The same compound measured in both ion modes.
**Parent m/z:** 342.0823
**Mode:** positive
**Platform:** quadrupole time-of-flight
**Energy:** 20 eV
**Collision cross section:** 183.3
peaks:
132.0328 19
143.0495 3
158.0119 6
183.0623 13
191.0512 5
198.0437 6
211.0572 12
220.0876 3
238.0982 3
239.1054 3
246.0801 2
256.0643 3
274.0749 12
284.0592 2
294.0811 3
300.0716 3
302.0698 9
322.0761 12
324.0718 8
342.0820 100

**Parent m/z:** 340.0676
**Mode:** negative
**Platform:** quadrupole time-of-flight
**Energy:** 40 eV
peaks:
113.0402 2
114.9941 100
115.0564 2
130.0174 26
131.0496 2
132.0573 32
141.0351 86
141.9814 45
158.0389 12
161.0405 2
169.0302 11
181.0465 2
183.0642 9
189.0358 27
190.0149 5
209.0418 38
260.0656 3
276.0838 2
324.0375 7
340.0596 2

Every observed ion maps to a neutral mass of 341.0750 from 342.0823 as [M+H]+; 341.0749 from 340.0676 as [M-H]-.
Molecular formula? C15H14ClF2N3O2. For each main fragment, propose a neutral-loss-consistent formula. from the [M+H]+ precursor, 322.0761 C15H14ClFN3O2+, 302.0698 C15H13ClN3O2+, 211.0572 C11H9F2O2+, 183.0623 C10H9F2O+, 132.0328 C4H7ClN3+. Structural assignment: Cn1cc(Cl)c(NC(=O)C2CC2c2ccc(OC(F)F)cc2)n1. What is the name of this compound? rac-(1R,2R)-N-(4-chloro-1-methyl-1H-pyrazol-3-yl)-2-[4-(difluoromethoxy)phenyl]cyclopropane-1-carboxamide.
